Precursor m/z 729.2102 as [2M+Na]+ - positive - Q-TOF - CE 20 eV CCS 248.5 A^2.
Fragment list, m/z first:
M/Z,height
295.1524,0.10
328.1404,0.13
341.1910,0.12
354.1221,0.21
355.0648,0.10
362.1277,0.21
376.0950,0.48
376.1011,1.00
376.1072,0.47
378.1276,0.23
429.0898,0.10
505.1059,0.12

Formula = C17H20FNO4S
